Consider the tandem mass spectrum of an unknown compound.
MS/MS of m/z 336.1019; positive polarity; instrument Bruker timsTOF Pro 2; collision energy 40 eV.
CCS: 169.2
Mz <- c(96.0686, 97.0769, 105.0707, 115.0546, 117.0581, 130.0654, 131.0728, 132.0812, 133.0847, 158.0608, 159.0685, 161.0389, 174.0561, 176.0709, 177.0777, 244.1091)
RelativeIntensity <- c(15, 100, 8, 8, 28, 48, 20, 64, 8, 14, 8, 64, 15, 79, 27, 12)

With [M+H]+ as the ion type, we get M = 336.1019 - 1.0073 = 335.0946.
Formula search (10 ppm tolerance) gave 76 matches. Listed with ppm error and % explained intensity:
C14H15FN5O2P -0.3 ppm, 100%
C13H11F2N7O2 +1.2 ppm, 100%
C12H18FN3O5S -1.5 ppm, 100%
C15H17N3O4S +1.9 ppm, 100%
C10H12F3N7O3 -2.2 ppm, 100%
Coverage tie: C15H17N3O4S and C13H11F2N7O2. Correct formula C15H17N3O4S, mass error +1.9 ppm, RDBE 9.
With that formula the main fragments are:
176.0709 C10H10NO2+, loss of C5H8N2O2S
174.0561 C10H8NO2+, loss of C5H10N2O2S
158.0608 C10H8NO+, loss of C5H10N2O3S
132.0812 C9H10N+, loss of C6H8N2O4S
131.0728 C9H9N+, loss of C6H9N2O4S
130.0654 C9H8N+, loss of C6H10N2O4S
117.0581 C8H7N+, loss of C7H11N2O4S
97.0769 C5H9N2+, loss of C10H9NO4S
96.0686 C5H8N2+, loss of C10H10NO4S
Annotated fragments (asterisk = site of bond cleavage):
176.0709 *N1CCCc2c(C(=O)O)cccc21
174.0561 *N1CCCc2c(C(=O)O)cccc21
158.0608 *C(=O)c1cccc2c1CCCN2*
132.0812 *c1cccc2c1CCCN2*
Spectrum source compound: Cc1cnn(C)c1S(=O)(=O)N1CCCc2c(C(=O)O)cccc21, C15H17N3O4S.
